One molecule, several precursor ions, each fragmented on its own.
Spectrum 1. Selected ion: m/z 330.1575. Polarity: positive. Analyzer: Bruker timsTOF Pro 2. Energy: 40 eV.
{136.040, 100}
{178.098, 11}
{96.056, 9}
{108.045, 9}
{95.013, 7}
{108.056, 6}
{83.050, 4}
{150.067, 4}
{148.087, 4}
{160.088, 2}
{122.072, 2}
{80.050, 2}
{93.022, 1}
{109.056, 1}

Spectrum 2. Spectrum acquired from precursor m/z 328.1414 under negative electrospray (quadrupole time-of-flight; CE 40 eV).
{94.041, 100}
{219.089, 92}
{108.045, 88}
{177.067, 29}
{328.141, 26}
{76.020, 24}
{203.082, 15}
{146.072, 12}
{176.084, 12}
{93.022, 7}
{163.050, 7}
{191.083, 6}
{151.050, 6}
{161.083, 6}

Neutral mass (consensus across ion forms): 329.1502 from 330.1575 as [M+H]+; 329.1487 from 328.1414 as [M-H]-
Formula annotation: C16H19N5O3
Give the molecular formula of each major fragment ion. from the [M-H]- precursor, 219.089 C10H11N4O2-, 177.067 C9H9N2O2-, 108.045 C6H6NO-, 94.041 C4H4N3-, 76.020 C5H2N-
Annotated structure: COc1ccc(C(=O)NC2CCOCC2Nc2ccncn2)cn1
